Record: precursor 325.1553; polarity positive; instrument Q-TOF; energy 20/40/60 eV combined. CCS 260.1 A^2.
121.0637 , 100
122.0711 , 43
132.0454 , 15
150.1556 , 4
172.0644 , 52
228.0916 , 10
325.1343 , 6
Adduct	[M+H]+
Candidate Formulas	C19H20N2O3 (+1.9 ppm), C11H24N4O5S (+4.0 ppm), C15H24F3O2P (+4.4 ppm), C19H20F4 (-6.4 ppm); 42 CHNOPSFCl formulas within 10 ppm
Formula	C19H20N2O3
Precursor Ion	C19H21N2O3+
Fragments	172.0644 C10H8N2O+, 122.0711 C8H10O+, 121.0637 C8H9O+
Smiles	c1c(C)ccc(C)c1OCc1nnc(C(OC)c2ccccc2)o1
Name	2-[(2,5-dimethylphenoxy)methyl]-5-[methoxy(phenyl)methyl]-1,3,4-oxadiazole
